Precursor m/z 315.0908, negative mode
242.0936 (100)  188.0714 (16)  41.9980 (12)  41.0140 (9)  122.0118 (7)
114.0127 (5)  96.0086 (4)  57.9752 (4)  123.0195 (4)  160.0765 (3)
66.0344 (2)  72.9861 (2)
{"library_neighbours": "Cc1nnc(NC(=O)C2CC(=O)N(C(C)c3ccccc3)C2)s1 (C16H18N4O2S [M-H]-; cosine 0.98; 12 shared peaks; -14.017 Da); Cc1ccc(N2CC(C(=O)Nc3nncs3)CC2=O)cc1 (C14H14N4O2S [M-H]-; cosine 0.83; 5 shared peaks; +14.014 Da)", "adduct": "[M-H]-", "neutral_mass": "316.0994", "formula": "C15H16N4O2S", "smiles": "Cc1nnc(NC(=O)C2CC(=O)N(Cc3ccccc3)C2)s1", "instrument": "Orbitrap ID-X", "collision_energy": "NCE 60%"}
